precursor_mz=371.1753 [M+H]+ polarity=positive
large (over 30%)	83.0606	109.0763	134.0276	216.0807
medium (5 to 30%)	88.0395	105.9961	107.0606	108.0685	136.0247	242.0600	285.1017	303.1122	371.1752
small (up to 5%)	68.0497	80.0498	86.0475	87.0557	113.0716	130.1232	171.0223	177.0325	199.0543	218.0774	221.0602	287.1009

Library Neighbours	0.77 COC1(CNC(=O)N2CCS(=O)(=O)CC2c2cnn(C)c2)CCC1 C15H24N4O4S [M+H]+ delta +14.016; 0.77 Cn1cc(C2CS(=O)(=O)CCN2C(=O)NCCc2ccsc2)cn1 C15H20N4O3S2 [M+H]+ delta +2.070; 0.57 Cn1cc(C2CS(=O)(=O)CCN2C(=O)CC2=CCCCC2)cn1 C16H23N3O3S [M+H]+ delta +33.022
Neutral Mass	370.1675
Candidate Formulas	C24H22N2O2 (-0.3 ppm), C16H26N4O4S (+1.5 ppm), C12H26N4O9 (-5.3 ppm), C15H29Cl2FN4O (-6.0 ppm); 71 CHNOPSFCl formulas within 10 ppm
Formula	C16H26N4O4S
Fragments	303.1122 C11H19N4O4S+, 285.1017 C11H17N4O3S+, 242.0600 C9H12N3O3S+, 134.0276 C4H8NO2S+, 109.0763 C6H9N2+, 108.0685 C6H8N2+, 88.0395 C3H6NO2+, 83.0606 C4H7N2+
Smiles	Cn1cc(C2CS(=O)(=O)CCN2C(=O)NCCOC2CCCC2)cn1
Instrument	Bruker timsTOF Pro 2
Collision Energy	20/40/60 eV combined
Ccs	189.8
